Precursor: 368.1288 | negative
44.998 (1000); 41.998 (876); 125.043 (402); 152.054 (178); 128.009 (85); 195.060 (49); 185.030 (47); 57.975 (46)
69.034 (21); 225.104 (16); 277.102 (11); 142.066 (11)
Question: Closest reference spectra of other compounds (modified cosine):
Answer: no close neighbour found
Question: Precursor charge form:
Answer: [M+HCOO]-
Question: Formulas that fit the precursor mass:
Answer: C15H21N3O3S (+0.7 ppm), C23H17NO (-1.3 ppm), C13H23FNO5P (+2.5 ppm), C12H19F2N3O5 (+4.1 ppm); 21 CHNOPSFCl formulas within 5 ppm
Question: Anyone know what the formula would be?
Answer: C15H21N3O3S
Question: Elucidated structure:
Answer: NC(=O)C1(O)CCN(C(=O)c2scnc2C2CCCC2)CC1
Question: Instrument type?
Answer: Orbitrap ID-X
Question: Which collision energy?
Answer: NCE 60
